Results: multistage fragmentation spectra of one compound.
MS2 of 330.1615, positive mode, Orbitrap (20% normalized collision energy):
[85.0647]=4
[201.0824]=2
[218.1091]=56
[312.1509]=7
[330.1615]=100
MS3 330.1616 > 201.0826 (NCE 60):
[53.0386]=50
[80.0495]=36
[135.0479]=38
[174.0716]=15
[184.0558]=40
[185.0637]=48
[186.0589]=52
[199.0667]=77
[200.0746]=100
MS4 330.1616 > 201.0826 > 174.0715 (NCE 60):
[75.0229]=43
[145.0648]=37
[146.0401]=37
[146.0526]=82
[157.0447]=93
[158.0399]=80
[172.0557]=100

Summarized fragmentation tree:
C18H21FN3O2+ -(C6H11NO2)-> C12H10FN2+ -(CHN)-> C11H9FN+
Ionized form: [M+H]+. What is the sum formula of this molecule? C18H20FN3O2. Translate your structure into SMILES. Fc1ccc(-n2nc(NC(=O)C3CCOCC3)c3c2CCC3)cc1.
